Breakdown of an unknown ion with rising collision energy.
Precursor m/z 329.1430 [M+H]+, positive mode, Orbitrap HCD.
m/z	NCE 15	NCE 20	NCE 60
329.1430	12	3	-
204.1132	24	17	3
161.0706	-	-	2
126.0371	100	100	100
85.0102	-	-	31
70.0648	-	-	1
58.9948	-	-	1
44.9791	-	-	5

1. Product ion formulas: 204.1132 C11H14N3O+, 126.0371 C6H8NS+
2. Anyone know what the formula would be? C17H20N4OS
3. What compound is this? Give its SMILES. Cc1nc(C)c(CN2CCN(c3nc4ccccc4o3)CC2)s1
